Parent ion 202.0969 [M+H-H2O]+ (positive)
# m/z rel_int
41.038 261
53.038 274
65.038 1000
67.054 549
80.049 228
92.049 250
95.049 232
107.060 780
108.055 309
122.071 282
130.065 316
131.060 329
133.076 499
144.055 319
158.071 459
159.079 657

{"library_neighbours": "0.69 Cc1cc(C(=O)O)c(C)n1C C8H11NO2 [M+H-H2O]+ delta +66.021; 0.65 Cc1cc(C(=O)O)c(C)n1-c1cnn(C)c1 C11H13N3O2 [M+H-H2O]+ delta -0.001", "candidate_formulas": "C6H14ClN7 (+1.2 ppm), C11H13N3O2 (-2.7 ppm), C6H13F4N3O (+3.3 ppm)", "formula": "C11H13N3O2", "fragments": "159.079 C9H9N3+, 158.071 C9H8N3+, 144.055 C8H6N3+, 92.049 C6H6N+, 80.049 C5H6N+", "rdbe": "7", "smiles": "Cc1cc(C(=O)O)c(C)n1-c1ccn(C)n1", "instrument": "Orbitrap ID-X", "collision_energy": "60% (normalized)"}
